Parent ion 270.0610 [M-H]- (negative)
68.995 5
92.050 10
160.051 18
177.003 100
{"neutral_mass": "271.0681", "formula": "C10H8F3N5O", "smiles": "Cc1ccc(C(=O)Nc2nnc(C(F)(F)F)[nH]2)cn1", "instrument": "Bruker timsTOF Pro 2", "collision_energy": "60 eV", "ccs": "152.3"}
